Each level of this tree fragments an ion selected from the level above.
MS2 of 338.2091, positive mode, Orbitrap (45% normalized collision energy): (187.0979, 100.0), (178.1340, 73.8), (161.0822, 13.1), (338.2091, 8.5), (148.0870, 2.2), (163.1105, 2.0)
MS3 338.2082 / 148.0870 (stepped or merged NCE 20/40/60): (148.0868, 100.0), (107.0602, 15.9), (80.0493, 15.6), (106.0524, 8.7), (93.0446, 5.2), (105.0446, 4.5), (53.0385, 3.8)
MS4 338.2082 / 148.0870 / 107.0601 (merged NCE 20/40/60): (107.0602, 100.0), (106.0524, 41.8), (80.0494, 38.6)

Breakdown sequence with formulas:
C18H24N7+, minus C10H14N4 gives C8H10N3+, minus C2H3N gives C6H7N2+
{"adduct": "[M+H]+", "formula": "C18H23N7", "smiles": "CCc1c(C)nc(C)nc1N1CCN(c2ccn3nccc3n2)CC1"}
